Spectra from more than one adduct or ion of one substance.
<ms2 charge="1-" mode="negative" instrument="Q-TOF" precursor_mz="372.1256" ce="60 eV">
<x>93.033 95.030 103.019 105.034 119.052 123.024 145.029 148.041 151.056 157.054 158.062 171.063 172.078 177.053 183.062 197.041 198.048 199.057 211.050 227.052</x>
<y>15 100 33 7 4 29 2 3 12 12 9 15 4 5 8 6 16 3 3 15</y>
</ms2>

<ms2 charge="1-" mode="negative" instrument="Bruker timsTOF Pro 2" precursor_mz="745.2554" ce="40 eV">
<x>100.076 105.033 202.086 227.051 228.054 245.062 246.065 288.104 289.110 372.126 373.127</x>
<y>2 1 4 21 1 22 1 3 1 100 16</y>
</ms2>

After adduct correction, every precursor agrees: 373.1329 from 372.1256 as [M-H]-, 373.1313 from 745.2554 as [2M-H]-.
Q: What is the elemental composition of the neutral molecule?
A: C20H20FNO5
Q: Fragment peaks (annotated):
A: from the [2M-H]- precursor, 372.126 C20H19FNO5-; 227.051 C14H8FO2-; 202.086 C12H12NO2-
Q: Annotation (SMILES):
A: O=C(O)CC1CN(C(=O)c2ccccc2OCc2ccc(F)cc2)CCO1
Q: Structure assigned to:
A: 2-(4-{2-[(4-fluorophenyl)methoxy]benzoyl}morpholin-2-yl)acetic acid
